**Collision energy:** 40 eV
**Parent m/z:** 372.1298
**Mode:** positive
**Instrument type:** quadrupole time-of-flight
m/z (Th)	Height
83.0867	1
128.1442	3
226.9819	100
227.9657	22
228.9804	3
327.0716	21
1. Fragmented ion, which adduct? [M+H]+
2. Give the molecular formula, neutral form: C16H26BrN3O2
3. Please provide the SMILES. Cc1c(Br)cc(C(=O)NC(CC(C)C)CN(C)C)c(=O)n1C
